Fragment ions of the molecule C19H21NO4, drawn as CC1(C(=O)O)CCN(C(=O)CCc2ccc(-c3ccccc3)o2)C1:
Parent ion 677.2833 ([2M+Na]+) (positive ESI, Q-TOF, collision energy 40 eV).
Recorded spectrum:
m/e	Rel. Int.	Ion
350.136	1000	C19H21NNaO4+
147.065	44
